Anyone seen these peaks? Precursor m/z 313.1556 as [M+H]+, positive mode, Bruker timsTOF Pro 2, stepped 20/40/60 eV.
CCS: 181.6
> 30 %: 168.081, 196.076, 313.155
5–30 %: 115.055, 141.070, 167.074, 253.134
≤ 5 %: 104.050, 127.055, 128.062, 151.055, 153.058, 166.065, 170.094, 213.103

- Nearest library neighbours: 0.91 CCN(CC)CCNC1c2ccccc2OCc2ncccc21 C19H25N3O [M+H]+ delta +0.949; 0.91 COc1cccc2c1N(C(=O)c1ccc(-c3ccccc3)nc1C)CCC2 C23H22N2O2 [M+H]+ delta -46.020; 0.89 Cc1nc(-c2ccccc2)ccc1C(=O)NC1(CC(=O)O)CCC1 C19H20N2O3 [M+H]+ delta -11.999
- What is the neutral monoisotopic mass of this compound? 312.1474
- Formula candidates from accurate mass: C12H26Cl2N4O (-0.1 ppm), C18H20N2O3 (+3.0 ppm), C13H26F2N2S2 (-7.1 ppm), C15H21F5O (-9.4 ppm); 36 CHNOPSFCl formulas within 10 ppm
- Identify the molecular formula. C18H20N2O3
- Determine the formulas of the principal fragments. 196.076 C13H10NO+, 168.081 C12H10N+, 167.074 C12H9N+
- Which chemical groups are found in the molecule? ester, amide, methoxy, benzene ring, pyridine
- Annotated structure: C(=O)(NC(C)(C)C(=O)OC)c1ccc(-c2ccccc2)nc1C
- What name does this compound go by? methyl 2-methyl-2-[(2-methyl-6-phenylpyridin-3-yl)formamido]propanoate
